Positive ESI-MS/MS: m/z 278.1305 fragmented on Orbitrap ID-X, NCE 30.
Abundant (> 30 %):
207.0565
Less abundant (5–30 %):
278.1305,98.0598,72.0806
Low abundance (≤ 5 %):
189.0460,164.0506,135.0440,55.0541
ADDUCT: [M+H]+
FORMULA: C14H16FN3O2
SMILES: O=C1NCCc2c1ccc(NC(=O)N1CCCC1)c2F
